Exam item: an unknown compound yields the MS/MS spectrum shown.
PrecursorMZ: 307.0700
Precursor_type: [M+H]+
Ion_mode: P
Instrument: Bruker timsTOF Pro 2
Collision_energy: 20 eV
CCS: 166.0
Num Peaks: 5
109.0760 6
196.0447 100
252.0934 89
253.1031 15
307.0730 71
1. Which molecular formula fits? C15H9F3N2O2
2. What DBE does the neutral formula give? 11
3. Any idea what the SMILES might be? O=c1[nH]c(COc2ccc(F)cc2)nc2cc(F)c(F)cc12
